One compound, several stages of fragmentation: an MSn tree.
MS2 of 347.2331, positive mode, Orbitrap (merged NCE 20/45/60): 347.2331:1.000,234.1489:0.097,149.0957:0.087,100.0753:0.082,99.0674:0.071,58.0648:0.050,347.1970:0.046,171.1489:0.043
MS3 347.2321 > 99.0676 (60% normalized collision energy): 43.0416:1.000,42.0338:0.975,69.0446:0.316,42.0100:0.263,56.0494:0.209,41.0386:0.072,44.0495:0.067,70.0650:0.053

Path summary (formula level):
C20H31N2O3+ -(C15H22NO2)-> C5H9NO+
adduct: [M+H]+
formula: C20H30N2O3
smiles: CC(C)c1ccc(OCC(=O)N2CCCN(C3CCOC3)CC2)cc1
